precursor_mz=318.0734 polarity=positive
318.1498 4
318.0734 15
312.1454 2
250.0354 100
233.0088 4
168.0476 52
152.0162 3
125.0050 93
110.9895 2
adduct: [M+H]+
formula: C15H15N3OS2
fragments: 250.0354 C12H12NOS2+, 233.0088 C12H9OS2+, 168.0476 C8H10NOS+, 125.0050 C6H5OS+
smiles: Cc1csc(C(=O)NCC(c2ccsc2)n2cccn2)c1
instrument: Orbitrap ID-X
collision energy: NCE 20
